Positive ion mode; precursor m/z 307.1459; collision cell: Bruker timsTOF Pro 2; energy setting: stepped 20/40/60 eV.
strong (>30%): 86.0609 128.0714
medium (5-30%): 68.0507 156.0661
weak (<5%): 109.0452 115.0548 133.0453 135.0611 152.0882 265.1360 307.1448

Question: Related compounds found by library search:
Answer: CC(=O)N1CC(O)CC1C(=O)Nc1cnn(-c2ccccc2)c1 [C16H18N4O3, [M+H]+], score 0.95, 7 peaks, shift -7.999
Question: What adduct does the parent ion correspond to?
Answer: [M+H]+
Question: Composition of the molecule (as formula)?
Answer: C16H19FN2O3
Question: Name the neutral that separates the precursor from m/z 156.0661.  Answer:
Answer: C9H10FN
Question: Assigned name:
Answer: (2R,4R)-1-acetyl-N-[1-(2-fluorophenyl)cyclopropyl]-4-hydroxypyrrolidine-2-carboxamide
Question: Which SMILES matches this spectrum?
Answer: N1(C(C)=O)CC(O)CC1C(=O)NC1(c2ccccc2F)CC1
